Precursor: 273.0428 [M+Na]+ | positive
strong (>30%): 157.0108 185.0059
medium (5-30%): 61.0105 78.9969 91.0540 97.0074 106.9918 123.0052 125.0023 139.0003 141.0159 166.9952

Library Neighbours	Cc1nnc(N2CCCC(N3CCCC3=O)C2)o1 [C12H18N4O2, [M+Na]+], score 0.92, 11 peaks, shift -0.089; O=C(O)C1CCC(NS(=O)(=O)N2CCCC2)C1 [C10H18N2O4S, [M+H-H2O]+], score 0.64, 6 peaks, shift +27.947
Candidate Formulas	C6H13ClF2N2O4 (+1.6 ppm), C18H6N2 (+1.9 ppm), C8H15N2O3PS (-2.1 ppm), C5H13F2N2O5P (+2.3 ppm); 15 CHNOPSFCl formulas within 5 ppm
Formula	C8H15N2O3PS
Precursor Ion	C8H15N2NaO3PS+
Groups	thiazole
Smiles	CCOP(=O)(Cc1csc(N)n1)OCC
Instrument	Orbitrap ID-X
Collision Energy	NCE 60
